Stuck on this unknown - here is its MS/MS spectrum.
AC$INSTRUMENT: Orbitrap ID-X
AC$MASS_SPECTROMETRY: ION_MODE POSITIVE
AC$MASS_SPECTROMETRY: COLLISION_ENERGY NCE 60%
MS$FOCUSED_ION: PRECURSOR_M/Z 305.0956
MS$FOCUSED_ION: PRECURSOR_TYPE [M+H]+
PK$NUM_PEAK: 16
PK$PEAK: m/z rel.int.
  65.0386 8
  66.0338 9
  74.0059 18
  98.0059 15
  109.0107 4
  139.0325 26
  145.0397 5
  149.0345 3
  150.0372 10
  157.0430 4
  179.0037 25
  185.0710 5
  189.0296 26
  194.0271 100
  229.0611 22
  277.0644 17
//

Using [M+H]+, the arithmetic 305.0956 - 1.0073 gives 304.0883 Da for M.
Candidates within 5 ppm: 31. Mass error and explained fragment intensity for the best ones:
C7H18ClFN6O2S -0.4 ppm, 68%
C15H16N2O3S +0.5 ppm, 100%
C8H22ClN4O2PS -2.1 ppm, 61%
C12H17FN2O4S -3.2 ppm, 75%
C9H17N6O2PS +3.9 ppm, 78%
Most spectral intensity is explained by C15H16N2O3S; it sits at +0.5 ppm with RDBE 9.
Explained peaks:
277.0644 C13H13N2O3S+, loss of ethylene (C2H4)
229.0611 C12H9N2O3+, loss of C3H8S
185.0710 C11H9N2O+, loss of C4H8O2S
157.0430 C6H9N2OS+, loss of C9H8O2
139.0325 C6H7N2S+, loss of C9H10O3
65.0386 C5H5+, loss of C10H12N2O3S
Structural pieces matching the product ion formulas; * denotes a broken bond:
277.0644 *OC(=O)c1ccc(Oc2cc(C)nc(SC)n2)cc1
229.0611 *OC(=O)c1ccc(Oc2cc(C)nc(*)n2)cc1
185.0710 *c1ccc(Oc2cc(C)nc(*)n2)cc1
157.0430 *Oc1cc(C)nc(SC)n1
These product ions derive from CCOC(=O)c1ccc(Oc2cc(C)nc(SC)n2)cc1, molecular formula C15H16N2O3S.
Other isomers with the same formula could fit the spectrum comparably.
